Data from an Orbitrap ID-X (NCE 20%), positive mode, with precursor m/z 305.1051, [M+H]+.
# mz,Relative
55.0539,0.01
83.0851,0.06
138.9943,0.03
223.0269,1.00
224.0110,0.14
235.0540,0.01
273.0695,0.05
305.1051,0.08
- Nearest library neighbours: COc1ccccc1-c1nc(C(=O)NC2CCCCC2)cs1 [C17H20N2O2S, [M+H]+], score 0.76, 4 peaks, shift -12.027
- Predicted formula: C16H17ClN2O2
- Present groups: amide; benzene ring; aryl chloride
- Structure, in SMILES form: O=C(NC1CCCCC1)c1cc(-c2ccccc2Cl)on1
